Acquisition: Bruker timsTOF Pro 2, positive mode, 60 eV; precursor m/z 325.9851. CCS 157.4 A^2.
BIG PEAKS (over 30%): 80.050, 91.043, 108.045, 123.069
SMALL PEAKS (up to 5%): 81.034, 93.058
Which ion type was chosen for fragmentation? [M+H]+. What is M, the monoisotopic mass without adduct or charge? 324.9772. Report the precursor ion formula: C13H13BrNO2S+. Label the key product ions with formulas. 123.069 C7H9NO+; 108.045 C6H6NO+; 93.058 C6H7N+; 91.043 C6H5N+; 80.050 C5H6N+. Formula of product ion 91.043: C6H5N+. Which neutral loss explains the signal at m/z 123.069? C6H4BrOS. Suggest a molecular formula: C13H12BrNO2S. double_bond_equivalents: 8. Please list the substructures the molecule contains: methoxy; benzene ring; pyridine; aryl bromide. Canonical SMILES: COc1cccc(CS(=O)c2cccc(Br)c2)n1.
